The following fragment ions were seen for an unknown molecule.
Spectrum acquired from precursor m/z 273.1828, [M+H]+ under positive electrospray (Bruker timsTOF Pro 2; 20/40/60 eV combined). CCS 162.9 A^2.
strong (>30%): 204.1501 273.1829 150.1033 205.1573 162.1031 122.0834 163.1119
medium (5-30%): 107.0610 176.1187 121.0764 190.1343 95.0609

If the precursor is [M+H]+, then M = 273.1828 - 1.0073 = 272.1755 Da.
Candidate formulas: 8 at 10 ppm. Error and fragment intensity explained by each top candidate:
C11H21FN6O -2.1 ppm, 84%
C14H20N6 +2.1 ppm, 100%
C18H24O2 -7.7 ppm, 79%
On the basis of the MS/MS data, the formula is C14H20N6 (+2.1 ppm; 8 rings and double bonds).
Fragment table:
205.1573 C12H19N3+, loss of C2H2N3
204.1501 C12H18N3+, loss of C2H3N3
176.1187 C10H14N3+, loss of C4H7N3
163.1119 C9H13N3+, loss of C5H8N3
162.1031 C9H12N3+, loss of C5H9N3
150.1033 C8H12N3+, loss of C6H9N3
122.0834 C7H10N2+, loss of C7H11N4
121.0764 C7H9N2+, loss of C7H12N4
107.0610 C6H7N2+, loss of C8H14N4
Fragments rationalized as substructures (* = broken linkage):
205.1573 *C1CCN(c2ccnc(C(C)C)n2)CC1
204.1501 *C1CCN(c2ccnc(C(C)C)n2)CC1
122.0834 *c1ccnc(C(C)C)n1
121.0764 *c1ccnc(C(C)C)n1
The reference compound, CC(C)c1nccc(N2CCC(n3ccnn3)CC2)n1, has the formula C14H20N6.
